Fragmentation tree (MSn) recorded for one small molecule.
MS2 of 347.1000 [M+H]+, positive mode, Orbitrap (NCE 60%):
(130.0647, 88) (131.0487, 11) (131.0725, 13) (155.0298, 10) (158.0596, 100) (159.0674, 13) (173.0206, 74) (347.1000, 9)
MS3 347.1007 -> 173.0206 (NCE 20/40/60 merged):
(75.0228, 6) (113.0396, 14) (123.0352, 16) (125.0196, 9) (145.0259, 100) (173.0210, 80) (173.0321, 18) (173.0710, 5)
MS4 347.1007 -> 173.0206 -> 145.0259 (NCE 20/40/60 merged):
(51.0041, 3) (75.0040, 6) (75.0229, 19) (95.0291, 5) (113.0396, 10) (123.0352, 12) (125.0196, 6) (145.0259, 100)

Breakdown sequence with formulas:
C18H14F3N2O2+ -(C10H10N2O)-> C8H4F3O+ -(CO)-> C7H4F3+
Formula: C18H13F3N2O2
Smiles: O=C(NCc1ccc(-c2ccco2)nc1)c1cccc(C(F)(F)F)c1
